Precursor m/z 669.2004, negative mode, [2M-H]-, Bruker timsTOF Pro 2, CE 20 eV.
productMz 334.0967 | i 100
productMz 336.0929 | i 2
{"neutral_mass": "335.1037", "formula": "C16H18ClN3O3", "rdbe": "9", "name": "2-{2-[1-(4-chlorophenyl)-3,5-dimethyl-1H-pyrazol-4-yl]-N-methylacetamido}acetic acid", "smiles": "Cc1nn(-c2ccc(Cl)cc2)c(C)c1CC(=O)N(C)CC(=O)O"}
